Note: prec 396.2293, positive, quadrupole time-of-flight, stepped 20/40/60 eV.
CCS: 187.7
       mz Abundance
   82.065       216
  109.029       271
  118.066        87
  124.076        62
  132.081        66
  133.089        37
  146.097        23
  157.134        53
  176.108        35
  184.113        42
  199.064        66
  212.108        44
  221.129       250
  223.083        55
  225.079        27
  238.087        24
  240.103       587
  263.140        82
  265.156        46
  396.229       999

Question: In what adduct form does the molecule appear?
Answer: [M+H]+
Question: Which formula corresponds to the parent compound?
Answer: C23H29N3O3
Question: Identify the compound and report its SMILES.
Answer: CC(=O)N1CCC(CN(C)C(=O)c2ccoc2CN2c3ccccc3CC2C)C1
